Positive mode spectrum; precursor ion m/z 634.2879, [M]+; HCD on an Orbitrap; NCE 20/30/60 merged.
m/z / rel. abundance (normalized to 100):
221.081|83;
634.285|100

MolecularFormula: C35H42N2O9
Anyone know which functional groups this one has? ester, methoxy, tertiary amine, benzene ring, indole, piperidine
In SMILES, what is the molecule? COC(=O)C1C2CC3c4[nH]c5cc(OC)ccc5c4CCN3CC2CC(OC(=O)C=Cc2cc(OC)c(OC)c(OC)c2)C1OC
Which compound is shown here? rescinnamine
Usual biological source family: Apocynaceae
